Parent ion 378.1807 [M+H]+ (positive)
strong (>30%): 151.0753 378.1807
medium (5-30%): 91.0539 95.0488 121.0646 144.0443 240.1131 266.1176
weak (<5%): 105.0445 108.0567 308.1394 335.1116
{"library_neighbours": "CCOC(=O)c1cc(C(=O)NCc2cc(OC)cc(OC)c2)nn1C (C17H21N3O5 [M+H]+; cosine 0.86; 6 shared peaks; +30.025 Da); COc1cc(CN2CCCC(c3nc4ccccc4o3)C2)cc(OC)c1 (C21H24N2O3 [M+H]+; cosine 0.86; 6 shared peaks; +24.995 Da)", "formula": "C22H23N3O3", "smiles": "CCCc1nnc(-c2cc3ccccc3n2Cc2cc(OC)cc(OC)c2)o1", "instrument": "Orbitrap ID-X", "collision_energy": "merged NCE 20/30/60"}
